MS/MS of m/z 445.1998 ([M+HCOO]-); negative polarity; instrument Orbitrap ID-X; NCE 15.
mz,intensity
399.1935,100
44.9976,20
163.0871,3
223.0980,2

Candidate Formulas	C17H29ClF4N4 (-0.2 ppm), C23H24N6O (+1.1 ppm), C17H34FO7P (-2.6 ppm); 45 CHNOPSFCl formulas within 5 ppm
Formula	C23H24N6O
Fragments	399.1935 C23H23N6O-
Smiles	C(C)(NC(=O)CCNc1c(-c2ccc(C)cc2)nc2cnccn12)c1ccccn1
